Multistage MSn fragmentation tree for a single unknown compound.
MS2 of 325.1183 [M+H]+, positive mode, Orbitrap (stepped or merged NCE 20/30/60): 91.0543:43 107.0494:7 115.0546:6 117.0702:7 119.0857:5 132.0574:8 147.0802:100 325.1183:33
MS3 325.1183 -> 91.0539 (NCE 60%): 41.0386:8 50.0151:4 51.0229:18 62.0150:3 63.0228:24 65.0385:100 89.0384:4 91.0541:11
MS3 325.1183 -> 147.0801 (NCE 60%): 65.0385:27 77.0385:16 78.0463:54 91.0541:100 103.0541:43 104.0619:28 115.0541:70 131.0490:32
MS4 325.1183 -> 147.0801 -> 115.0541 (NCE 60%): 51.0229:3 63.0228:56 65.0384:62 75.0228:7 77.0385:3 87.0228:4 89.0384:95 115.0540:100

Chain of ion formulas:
C18H17N2O4+ -(C11H10N2O4)-> C7H7+
C18H17N2O4+ -(C8H6N2O3)-> C10H11O+ -(CH4O)-> C9H7+
Formula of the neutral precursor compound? C18H16N2O4
Canonical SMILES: COc1ccc(C2(C(=O)Nc3cc(-c4ccco4)no3)CC2)cc1
State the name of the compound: N-[3-(FURAN-2-YL)-1,2-OXAZOL-5-YL]-1-(4-METHOXYPHENYL)CYCLOPROPANE-1-CARBOXAMIDE
